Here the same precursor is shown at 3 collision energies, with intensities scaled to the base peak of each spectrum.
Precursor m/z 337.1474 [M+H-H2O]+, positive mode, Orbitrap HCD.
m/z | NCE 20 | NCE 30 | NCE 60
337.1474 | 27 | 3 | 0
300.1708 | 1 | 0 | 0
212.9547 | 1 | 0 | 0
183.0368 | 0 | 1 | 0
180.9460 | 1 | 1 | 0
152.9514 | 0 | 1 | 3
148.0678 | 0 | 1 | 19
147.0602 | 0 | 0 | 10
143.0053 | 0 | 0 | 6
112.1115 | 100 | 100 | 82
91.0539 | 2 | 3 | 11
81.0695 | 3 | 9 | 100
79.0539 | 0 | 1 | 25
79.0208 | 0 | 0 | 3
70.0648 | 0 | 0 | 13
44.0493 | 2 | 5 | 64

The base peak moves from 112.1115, C7H14N+, at the lowest energy to 81.0695, C6H9+, at the highest.
{"fragments": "148.0678 C10H9F+, 147.0602 C10H8F+, 112.1115 C7H14N+, 91.0539 C7H7+, 81.0695 C6H9+, 79.0539 C6H7+, 70.0648 C4H8N+, 44.0493 C2H6N+", "formula": "C18H24ClFN2O2", "smiles": "CN(CC1(O)CCCC1)C(=O)NC1CC(c2ccc(F)c(Cl)c2)C1", "name": "3-[3-(3-chloro-4-fluorophenyl)cyclobutyl]-1-[(1-hydroxycyclopentyl)methyl]-1-methylurea"}
